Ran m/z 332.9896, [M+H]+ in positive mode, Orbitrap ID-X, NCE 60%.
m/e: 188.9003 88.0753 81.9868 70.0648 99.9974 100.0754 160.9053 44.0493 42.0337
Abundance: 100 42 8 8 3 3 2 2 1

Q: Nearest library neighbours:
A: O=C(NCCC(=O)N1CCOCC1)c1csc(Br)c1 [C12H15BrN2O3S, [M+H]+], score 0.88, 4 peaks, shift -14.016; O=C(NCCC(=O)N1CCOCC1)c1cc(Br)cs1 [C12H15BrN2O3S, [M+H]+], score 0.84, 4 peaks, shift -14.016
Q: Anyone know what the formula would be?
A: C11H13BrN2O3S
Q: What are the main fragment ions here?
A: 188.9003 C5H2BrOS+, 88.0753 C4H10NO+, 81.9868 C4H2S+, 70.0648 C4H8N+
Q: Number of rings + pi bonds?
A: 6
Q: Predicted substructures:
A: amide; morpholine; thiophene; aryl bromide
Q: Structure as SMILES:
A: O=C(NCC(=O)N1CCOCC1)c1csc(Br)c1
